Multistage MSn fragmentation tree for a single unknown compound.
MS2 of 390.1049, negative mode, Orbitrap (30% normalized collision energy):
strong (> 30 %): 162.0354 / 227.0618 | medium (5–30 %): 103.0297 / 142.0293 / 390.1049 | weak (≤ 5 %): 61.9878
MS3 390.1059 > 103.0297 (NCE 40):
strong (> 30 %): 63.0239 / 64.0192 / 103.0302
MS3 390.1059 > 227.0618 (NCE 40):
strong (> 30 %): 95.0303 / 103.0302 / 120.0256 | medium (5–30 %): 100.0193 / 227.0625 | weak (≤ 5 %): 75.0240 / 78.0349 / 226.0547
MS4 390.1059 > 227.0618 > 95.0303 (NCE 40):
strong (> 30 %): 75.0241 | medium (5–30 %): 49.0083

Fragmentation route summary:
C22H14F2N3O2- -(C16H11F2NO2)-> C6H3N2-
What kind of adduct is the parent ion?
[M-H]-
Composition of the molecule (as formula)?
C22H15F2N3O2
Propose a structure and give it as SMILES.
O=C(NC(c1cccc(F)c1)c1ccccn1)c1cc(=O)[nH]c2ccc(F)cc12
